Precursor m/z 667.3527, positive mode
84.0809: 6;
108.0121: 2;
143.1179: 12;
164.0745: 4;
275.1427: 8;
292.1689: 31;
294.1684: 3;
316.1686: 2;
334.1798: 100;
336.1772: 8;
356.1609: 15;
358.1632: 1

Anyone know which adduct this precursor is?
[2M+H]+
Elemental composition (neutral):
C14H27N3O4S
Can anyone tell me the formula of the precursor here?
C28H55N6O8S2+
Known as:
N-[1-(2-methanesulfonamido-4-methylpentanoyl)piperidin-3-yl]acetamide
Which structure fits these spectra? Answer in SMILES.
CC(=O)NC1CCCN(C(=O)C(CC(C)C)NS(C)(=O)=O)C1
MS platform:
Bruker timsTOF Pro 2
Which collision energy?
stepped 20/40/60 eV
CCS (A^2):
246.2
